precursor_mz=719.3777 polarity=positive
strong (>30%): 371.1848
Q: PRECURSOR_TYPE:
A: [2M+Na]+
Q: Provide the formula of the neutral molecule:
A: C21H24N4O
Q: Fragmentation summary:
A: 371.1848 C21H24N4NaO+
Q: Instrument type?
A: Bruker timsTOF Pro 2
Q: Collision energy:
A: 20/40/60 eV combined
Q: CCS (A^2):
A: 260.8
